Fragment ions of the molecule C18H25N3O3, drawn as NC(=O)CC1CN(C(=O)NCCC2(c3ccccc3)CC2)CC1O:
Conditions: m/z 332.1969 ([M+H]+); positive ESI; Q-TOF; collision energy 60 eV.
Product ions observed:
67.042   124 "C4H5N+"
68.050   796 "C4H6N+"
80.050   308 "C5H6N+"
82.066   1000 "C5H8N+"
83.050   101 "C5H7O+"
84.045   275 "C4H6NO+"
91.055   357 "C7H7+"
92.051   399 "C6H6N+"
103.055   72 "C8H7+"
105.071   209 "C8H9+"
108.045   219 "C6H6NO+"
110.061   875 "C6H8NO+"
111.045   71 "C6H7O2+"
115.055   264 "C9H7+"
117.070   307 "C9H9+"
129.070   130 "C10H9+"
130.078   156 "C10H10+"
171.077   147 "C7H11N2O3+"
